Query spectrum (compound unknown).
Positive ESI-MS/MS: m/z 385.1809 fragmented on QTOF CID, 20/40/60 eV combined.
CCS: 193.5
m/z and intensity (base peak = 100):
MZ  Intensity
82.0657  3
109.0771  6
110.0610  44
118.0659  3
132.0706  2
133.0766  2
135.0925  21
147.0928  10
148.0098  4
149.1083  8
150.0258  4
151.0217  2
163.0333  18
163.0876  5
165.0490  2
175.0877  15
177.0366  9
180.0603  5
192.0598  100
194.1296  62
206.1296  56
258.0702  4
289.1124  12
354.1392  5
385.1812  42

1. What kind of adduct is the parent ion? [M+H]+
2. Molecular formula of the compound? C19H24N6OS
3. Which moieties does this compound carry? lactam; aniline nitrogen; thiophene; pyrazole; pyrimidine
4. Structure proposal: CCc1cc2c(NCC3CC(=O)N(C)C3c3cnn(C)c3C)ncnc2s1
